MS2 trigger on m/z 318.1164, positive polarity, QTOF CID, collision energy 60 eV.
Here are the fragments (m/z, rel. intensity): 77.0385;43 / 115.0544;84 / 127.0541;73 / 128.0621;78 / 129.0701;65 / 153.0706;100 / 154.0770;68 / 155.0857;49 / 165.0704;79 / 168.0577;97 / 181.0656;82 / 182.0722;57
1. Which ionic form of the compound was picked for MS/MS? [M+H]+
2. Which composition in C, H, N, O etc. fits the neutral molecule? C17H19NO3S
3. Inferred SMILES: O=S1(=O)CCC(NCc2cccc(Oc3ccccc3)c2)C1
